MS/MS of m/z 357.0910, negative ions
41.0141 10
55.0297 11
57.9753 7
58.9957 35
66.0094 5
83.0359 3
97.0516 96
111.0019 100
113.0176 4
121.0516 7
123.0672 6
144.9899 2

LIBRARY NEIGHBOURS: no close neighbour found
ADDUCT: [M+HCOO]-
CANDIDATE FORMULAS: C9H20N4O4S2 (+0.6 ppm), C15H10F2N6 (-2.3 ppm), C10H16N8S2 (-3.6 ppm), C10H18F5O3P (+4.6 ppm); 29 CHNOPSFCl formulas within 5 ppm
FORMULA: C10H16N8S2
RDBE: 7
SMILES: CN=C(NC#N)NCCSCc1csc(N=C(N)N)n1
NAME: Tiotidine
INSTRUMENT: Orbitrap ID-X
COLLISION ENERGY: NCE 60%
